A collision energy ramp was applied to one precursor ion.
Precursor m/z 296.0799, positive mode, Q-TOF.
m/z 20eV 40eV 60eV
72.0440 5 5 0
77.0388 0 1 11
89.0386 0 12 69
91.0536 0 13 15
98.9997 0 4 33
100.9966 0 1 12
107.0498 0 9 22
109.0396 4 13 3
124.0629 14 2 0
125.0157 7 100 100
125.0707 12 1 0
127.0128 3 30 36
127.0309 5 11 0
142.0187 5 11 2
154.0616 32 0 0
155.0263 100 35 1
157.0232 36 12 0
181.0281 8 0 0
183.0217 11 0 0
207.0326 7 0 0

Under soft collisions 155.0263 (C8H8ClO+) leads; under hard collisions 125.0157 (C7H6Cl+) leads.
Question: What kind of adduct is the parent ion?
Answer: [M+H]+
Question: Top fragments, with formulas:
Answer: 183.0217 C9H8ClO2+; 155.0263 C8H8ClO+; 154.0616 C6H8N3O2+; 127.0309 C7H8Cl+; 125.0157 C7H6Cl+; 107.0498 C7H7O+; 98.9997 C5H4Cl+; 91.0536 C7H7+
Question: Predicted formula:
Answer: C13H14ClN3O3
Question: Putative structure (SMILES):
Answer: CCc1nonc1NC(=O)COc1ccc(Cl)cc1C
